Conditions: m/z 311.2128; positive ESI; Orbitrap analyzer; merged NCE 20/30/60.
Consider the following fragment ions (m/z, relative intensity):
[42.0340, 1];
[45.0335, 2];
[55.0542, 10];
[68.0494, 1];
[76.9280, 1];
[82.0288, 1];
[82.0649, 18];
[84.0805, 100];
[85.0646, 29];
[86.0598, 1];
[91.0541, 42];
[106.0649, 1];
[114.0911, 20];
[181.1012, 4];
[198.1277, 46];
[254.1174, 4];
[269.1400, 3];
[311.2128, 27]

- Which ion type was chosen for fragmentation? [M+H]+
- Monoisotopic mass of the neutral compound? 310.2045
- Composition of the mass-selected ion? C20H27N2O+
- Which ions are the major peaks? 198.1277 C14H16N+, 91.0541 C7H7+, 84.0805 C5H10N+
- Single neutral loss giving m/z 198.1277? C6H11NO
- Any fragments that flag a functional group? 91.0541 = benzyl/tropylium; 84.0805 = tetrahydropyridinium (piperidine type)
- Based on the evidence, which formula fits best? C20H26N2O
- DBE: 9
- Groups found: methoxy; secondary amine; tertiary amine; benzene ring; piperidine
- Give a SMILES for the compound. c1cccc(CN(Cc2ccccc2)C2CCNCC2OC)c1
